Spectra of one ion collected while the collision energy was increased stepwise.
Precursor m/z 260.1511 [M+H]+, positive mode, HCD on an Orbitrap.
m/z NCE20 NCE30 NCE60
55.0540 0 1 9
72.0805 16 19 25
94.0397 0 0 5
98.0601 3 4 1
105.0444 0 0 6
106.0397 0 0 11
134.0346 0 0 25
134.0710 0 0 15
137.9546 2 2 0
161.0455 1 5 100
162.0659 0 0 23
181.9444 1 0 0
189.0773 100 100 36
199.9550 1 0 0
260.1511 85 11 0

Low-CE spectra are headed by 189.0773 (C9H9N4O+); high-CE spectra are headed by 161.0455 (C7H5N4O+).
- Fragment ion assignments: 189.0773 C9H9N4O+, 162.0659 C8H8N3O+, 161.0455 C7H5N4O+, 134.0710 C7H8N3+, 134.0346 C6H4N3O+, 106.0397 C5H4N3+, 72.0805 C4H10N+
- What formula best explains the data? C13H17N5O
- Structure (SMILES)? CCn1cc(-c2[nH]ncc2C(=O)N2CCCC2)cn1
